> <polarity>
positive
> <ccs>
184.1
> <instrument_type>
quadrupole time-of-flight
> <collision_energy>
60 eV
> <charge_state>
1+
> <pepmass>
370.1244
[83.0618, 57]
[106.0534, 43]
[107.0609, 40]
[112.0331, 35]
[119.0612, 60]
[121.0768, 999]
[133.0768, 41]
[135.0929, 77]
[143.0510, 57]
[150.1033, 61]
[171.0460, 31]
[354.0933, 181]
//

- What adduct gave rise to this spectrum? [M+H]+
- Molecule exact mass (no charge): 369.1159
- Which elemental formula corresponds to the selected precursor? C16H21FN3O4S+
- What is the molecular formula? C16H20FN3O4S
- What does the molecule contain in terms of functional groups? methoxy, sulfonamide, benzene ring, imidazole, aryl fluoride
- Putative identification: 2-fluoro-N-({5H,6H,7H,8H-imidazo[1,2-a]pyridin-7-yl}methyl)-4,5-dimethoxybenzene-1-sulfonamide
- Predicted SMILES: COc1cc(F)c(S(=O)(=O)NCC2CCn3ccnc3C2)cc1OC
